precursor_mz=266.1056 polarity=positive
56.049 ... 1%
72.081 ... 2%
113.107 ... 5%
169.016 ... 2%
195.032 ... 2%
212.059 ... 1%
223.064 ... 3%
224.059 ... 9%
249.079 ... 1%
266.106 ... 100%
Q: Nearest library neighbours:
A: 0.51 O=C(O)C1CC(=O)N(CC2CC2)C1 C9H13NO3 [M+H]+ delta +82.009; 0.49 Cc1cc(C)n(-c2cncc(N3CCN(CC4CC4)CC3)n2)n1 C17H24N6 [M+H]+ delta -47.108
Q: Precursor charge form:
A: [M+H]+
Q: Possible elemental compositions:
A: C6H15F4N5S (-0.4 ppm), C13H16ClN3O (+0.5 ppm), C12H16N3O2P (+1.2 ppm), C8H13F2N5O3 (-1.2 ppm); 9 CHNOPSFCl formulas within 5 ppm
Q: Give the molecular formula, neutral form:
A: C13H16ClN3O
Q: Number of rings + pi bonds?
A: 7
Q: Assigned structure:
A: CC1CCN(c2nc3cc(Cl)ccc3o2)CCN1
Q: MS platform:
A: Orbitrap ID-X
Q: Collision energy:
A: NCE 20%
